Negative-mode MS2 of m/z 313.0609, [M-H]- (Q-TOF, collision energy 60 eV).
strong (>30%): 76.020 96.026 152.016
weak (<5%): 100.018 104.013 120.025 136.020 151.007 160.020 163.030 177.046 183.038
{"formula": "C14H10F4N2O2", "fragments": "152.016 C7H3FNO2-, 151.007 C7H2FNO2-, 96.026 C5H3FN-", "smiles": "O=C(Nc1ccc(F)cc1OCC(F)F)c1ccncc1F"}
